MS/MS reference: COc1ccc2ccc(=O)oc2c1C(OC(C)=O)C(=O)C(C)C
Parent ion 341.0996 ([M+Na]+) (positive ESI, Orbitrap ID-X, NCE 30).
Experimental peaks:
# Intense, above 30% of base peak
189.0547 [C11H9O3+]	231.1017 [C14H15O3+]	341.0993 [C17H18NaO6+]
# Faint, below 5%
203.0703 [C12H11O3+]
